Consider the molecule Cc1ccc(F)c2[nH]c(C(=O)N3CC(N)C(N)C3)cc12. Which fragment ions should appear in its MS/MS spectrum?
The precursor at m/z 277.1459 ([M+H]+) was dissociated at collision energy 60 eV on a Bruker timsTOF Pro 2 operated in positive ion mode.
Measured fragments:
- +++ [>30%]: 68.0501 [C4H6N+] 121.0451
- ++ [5-30%]: 101.0395 135.0492 [C8H6FN+] 148.0510 148.0565 [C9H7FN+] 176.0485 176.0522 [C10H7FNO+]
- + [<5%]: 78.0351 95.0304 109.0780 123.0602 176.0712
